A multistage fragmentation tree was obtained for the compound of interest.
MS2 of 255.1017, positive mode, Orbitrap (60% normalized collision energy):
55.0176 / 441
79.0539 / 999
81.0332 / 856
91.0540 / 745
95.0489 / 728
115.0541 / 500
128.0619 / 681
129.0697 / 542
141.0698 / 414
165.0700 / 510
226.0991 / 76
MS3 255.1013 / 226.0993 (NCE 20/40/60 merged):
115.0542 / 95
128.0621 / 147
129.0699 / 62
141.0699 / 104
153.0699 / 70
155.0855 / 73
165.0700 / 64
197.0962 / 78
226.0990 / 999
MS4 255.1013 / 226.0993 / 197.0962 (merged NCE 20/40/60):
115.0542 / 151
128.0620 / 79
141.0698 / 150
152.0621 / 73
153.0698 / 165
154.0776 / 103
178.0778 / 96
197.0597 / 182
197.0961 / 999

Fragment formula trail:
C16H15O3+, minus CHO gives C15H14O2+, minus CHO gives C14H13O+
Ionization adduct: [M+H]+
Which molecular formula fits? C16H14O3
Tentative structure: O=C1C(=Cc2ccco2)CCCC1=Cc1ccco1
